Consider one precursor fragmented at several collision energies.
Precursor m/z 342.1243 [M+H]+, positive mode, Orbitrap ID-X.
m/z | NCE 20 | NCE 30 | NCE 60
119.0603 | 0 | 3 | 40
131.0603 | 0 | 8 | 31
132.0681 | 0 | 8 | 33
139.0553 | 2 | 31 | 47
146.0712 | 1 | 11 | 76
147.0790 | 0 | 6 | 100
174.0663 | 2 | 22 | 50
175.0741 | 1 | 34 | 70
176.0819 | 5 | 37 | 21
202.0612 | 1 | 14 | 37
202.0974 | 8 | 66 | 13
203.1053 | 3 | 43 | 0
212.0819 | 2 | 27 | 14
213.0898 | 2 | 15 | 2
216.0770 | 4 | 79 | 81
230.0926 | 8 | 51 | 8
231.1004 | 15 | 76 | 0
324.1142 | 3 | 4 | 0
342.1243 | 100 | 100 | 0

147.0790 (C8H9N3+) becomes the base peak at high energy, while 342.1243 (C18H17FN3O3+) holds that role at low energy.
Formula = C18H16FN3O3
Smiles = Cc1nc2ccccn2c(=O)c1NC(=O)C(C)Oc1ccccc1F
